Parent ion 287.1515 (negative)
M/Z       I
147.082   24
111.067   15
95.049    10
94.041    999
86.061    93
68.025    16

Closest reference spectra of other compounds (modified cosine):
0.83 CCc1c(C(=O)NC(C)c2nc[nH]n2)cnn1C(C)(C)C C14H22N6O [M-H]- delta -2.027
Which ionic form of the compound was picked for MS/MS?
[M-H]-
Top-ranked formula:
C15H20N4O2
Top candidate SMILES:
CC(NC(=O)C(C)(C)Cc1ccc(O)cc1)c1nc[nH]n1
Compound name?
3-(4-hydroxyphenyl)-2,2-dimethyl-N-[1-(1H-1,2,4-triazol-3-yl)ethyl]propanamide
Instrument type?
Bruker timsTOF Pro 2
Energy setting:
60 eV
CCS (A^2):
162.1
